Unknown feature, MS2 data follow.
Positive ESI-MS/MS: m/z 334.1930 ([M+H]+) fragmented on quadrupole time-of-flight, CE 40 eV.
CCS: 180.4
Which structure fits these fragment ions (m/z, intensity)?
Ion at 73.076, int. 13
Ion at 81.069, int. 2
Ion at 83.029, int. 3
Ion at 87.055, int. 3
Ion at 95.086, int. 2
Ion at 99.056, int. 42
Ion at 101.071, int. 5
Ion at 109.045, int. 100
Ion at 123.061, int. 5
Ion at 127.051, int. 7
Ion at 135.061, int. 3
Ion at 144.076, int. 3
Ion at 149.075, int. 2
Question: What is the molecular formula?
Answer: C18H24FN3O2
Question: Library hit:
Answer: N-{[1-(4-fluorophenyl)cyclohexyl]methyl}-3-oxopiperazine-1-carboxamide
Question: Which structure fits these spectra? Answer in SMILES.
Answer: c1(C2(CNC(=O)N3CCNC(=O)C3)CCCCC2)ccc(F)cc1
